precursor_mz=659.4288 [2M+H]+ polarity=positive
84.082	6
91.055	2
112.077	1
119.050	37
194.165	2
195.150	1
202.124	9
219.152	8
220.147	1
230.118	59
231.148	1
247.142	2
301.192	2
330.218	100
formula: C19H27N3O2
fragments: 330.218 C19H28N3O2+; 230.118 C14H16NO2+; 119.050 C8H7O+
smiles: Cc1ccc(C(=O)N2CCCC(C(=O)N3CCCC(N)C3)C2)cc1
instrument: Bruker timsTOF Pro 2
collision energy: 60 eV
ccs: 251.2
